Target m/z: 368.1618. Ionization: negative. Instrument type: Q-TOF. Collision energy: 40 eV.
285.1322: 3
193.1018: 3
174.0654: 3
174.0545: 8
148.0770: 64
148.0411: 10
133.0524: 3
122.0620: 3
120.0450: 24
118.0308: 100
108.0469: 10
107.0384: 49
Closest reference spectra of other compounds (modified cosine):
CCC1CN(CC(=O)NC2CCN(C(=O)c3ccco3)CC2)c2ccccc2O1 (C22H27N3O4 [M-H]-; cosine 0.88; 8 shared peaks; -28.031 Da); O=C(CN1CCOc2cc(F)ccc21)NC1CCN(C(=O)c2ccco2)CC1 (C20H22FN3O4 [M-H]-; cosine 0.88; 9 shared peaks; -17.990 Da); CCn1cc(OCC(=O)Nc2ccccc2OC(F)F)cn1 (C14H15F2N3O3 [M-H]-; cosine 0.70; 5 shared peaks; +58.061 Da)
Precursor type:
[M-H]-
So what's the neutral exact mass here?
369.1689
Formula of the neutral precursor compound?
C20H23N3O4
Composition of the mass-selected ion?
C20H22N3O4-
Interpreted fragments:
148.0770 C9H10NO-; 148.0411 C8H6NO2-; 120.0450 C7H6NO-; 118.0308 C7H4NO-; 107.0384 C6H5NO-
Please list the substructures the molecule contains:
amide, aniline nitrogen, benzene ring, piperidine, furan
Compound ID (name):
2-(3,4-dihydro-2H-1,4-benzoxazin-4-yl)-N-[1-(furan-2-carbonyl)piperidin-4-yl]acetamide
Please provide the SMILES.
C1COc2ccccc2N1CC(=O)NC1CCN(C(=O)c2ccco2)CC1
